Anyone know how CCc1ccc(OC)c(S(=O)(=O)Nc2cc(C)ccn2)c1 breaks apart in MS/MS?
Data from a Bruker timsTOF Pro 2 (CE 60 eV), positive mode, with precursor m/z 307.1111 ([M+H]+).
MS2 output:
80.051 1000 [C5H6N+]
77.039 635 [C6H5+]
91.055 616 [C7H7+]
103.055 482 [C8H7+]
108.069 423 [C6H8N2+]
79.055 298 [C6H7+]
183.092 293
197.071 272
225.103 252
105.071 184 [C8H9+]
120.058 99 [C8H8O+]
170.084 93
Collision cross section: 173.3
